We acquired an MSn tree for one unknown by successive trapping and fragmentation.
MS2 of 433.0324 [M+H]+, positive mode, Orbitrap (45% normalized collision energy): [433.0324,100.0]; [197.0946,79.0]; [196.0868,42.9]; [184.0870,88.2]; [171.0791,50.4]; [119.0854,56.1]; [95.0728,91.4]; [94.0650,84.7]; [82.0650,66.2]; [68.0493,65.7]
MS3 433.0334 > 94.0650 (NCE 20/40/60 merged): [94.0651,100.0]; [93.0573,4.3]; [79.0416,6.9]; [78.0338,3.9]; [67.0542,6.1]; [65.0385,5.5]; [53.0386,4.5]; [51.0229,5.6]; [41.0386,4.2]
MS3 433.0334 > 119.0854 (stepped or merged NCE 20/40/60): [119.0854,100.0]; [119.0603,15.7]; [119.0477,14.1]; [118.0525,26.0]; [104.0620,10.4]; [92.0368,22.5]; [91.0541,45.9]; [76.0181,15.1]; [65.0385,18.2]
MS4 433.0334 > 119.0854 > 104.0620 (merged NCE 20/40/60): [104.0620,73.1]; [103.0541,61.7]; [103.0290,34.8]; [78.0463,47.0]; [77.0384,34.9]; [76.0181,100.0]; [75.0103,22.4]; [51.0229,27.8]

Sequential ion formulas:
C18H18BrN4O2S+ -(C12H10BrN3O2S)-> C6H8N+
1. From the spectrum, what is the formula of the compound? C18H17BrN4O2S
2. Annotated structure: N#Cc1ccc(N2CC3CN(S(=O)(=O)c4ccccc4Br)CC3C2)nc1
